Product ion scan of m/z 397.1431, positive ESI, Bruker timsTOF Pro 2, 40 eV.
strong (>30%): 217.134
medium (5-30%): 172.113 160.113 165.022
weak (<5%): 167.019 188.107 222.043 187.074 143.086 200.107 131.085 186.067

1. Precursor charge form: [M+H]+
2. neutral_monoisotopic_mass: 396.1353
3. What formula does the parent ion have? C21H22ClN4O2+
4. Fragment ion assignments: 222.043 C10H9ClN3O+; 217.134 C13H17N2O+; 188.107 C12H14NO+; 172.113 C12H14N+; 165.022 C8H6ClN2+; 160.113 C11H14N+
5. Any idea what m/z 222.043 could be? C10H9ClN3O+
6. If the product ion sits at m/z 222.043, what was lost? C11H13NO
7. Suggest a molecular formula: C21H21ClN4O2
8. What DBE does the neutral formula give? 13
9. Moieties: amide; tertiary amine; benzene ring; piperidine; aryl chloride
10. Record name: 1-{[3-(3-chlorophenyl)-1,2,4-oxadiazol-5-yl]methyl}-4-phenylpiperidine-4-carboxamide
11. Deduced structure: NC(=O)C1(c2ccccc2)CCN(Cc2nc(-c3cccc(Cl)c3)no2)CC1
